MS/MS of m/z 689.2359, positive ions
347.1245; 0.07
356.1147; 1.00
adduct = [2M+Na]+
neutral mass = 333.1244
formula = C17H20ClN3O2
precursor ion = C34H40Cl2N6NaO4+
instrument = Bruker timsTOF Pro 2
collision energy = 20 eV
ccs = 253.0
